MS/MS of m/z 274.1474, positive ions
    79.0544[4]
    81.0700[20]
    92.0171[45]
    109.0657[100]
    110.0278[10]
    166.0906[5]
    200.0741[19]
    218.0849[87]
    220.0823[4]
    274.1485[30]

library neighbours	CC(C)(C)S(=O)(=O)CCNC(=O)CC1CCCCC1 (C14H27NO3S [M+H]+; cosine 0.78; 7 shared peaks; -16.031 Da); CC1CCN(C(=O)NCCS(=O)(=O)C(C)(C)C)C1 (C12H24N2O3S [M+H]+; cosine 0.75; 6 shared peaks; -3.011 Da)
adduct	[M+H-H2O]+
neutral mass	291.1504
candidate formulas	C13H25NO4S (+0.9 ppm), C6H20ClF2N9 (+3.0 ppm), C14H18FN5O (+3.9 ppm), C9H18F5N5 (+8.4 ppm), C13H22FNO5 (+8.5 ppm); 16 CHNOPSFCl formulas within 10 ppm
formula	C13H25NO4S
smiles	CC(C)(C)S(=O)(=O)CCNC(=O)C1(O)CCCCC1
instrument	Bruker timsTOF Pro 2
collision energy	20 eV
ccs	163.2
